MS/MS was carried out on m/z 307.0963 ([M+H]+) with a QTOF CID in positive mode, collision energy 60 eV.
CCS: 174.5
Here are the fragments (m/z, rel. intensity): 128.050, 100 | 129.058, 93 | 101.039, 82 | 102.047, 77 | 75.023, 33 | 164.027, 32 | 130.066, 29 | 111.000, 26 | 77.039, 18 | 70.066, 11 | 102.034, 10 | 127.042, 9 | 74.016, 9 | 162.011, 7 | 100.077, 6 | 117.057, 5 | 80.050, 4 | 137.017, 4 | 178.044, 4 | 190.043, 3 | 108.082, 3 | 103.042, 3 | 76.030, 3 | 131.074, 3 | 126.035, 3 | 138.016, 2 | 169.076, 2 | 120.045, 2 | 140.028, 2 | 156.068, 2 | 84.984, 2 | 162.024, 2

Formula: C14H15ClN4O2
Fragments: 111.000 C6H4Cl+, 100.077 C5H10NO+, 80.050 C5H6N+, 77.039 C6H5+, 75.023 C6H3+, 74.016 C6H2+, 70.066 C4H8N+
Diagnostic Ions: 77.039 = phenyl, 70.066 = pyrrolinium (proline/pyrrolidine immonium)
Smiles: O=C(O)C1CCCN1Cc1cn(-c2ccc(Cl)cc2)nn1
